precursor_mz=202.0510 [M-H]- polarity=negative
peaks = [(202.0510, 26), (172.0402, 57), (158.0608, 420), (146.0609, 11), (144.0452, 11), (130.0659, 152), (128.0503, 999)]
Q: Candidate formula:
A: C11H9NO3
Q: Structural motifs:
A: carboxylic acid, methoxy, benzene ring, pyridine
Q: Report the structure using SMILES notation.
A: COc1cnc2ccccc2c1C(=O)O
Q: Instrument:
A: Orbitrap ID-X
Q: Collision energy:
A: NCE 15
